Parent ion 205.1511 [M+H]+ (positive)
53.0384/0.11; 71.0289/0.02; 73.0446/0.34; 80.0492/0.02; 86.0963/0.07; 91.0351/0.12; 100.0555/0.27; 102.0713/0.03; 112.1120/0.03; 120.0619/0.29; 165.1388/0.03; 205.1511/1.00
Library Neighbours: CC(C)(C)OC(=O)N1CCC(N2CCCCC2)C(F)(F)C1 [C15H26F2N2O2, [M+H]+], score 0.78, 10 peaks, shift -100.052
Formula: C10H18F2N2
Fragments: 120.0619 C5H8F2N+, 100.0555 C5H7FN+, 73.0446 C4H6F+
Groups: secondary amine, tertiary amine, piperidine
Smiles: FC1(F)CNCCC1N1CCCCC1
Name: 3',3'-Difluoro-1,4'-bipiperidine
Instrument: Orbitrap ID-X
Collision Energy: NCE 20/45/60 merged
